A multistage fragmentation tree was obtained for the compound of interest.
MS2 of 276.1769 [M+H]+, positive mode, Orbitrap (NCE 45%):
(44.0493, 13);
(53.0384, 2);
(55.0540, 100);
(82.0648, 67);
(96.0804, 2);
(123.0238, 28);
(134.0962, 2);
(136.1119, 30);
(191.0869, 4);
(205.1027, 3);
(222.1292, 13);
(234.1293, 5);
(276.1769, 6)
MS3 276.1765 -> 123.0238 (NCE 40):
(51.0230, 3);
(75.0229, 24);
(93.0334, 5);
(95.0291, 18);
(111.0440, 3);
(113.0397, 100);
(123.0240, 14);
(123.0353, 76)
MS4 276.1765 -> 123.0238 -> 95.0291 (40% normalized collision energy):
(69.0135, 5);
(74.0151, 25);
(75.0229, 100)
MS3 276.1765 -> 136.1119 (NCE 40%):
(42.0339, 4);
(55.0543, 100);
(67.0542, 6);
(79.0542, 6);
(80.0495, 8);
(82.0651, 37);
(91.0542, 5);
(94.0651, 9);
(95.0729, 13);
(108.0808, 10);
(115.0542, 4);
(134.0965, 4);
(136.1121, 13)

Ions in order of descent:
C17H23FNO+ -(C10H19N)-> C7H4FO+ -(CO)-> C6H4F+
C17H23FNO+ -(C8H9FO)-> C9H14N+
{"formula": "C17H22FNO", "smiles": "O=C(CC1CCN(CC2CC2)CC1)c1ccc(F)cc1"}
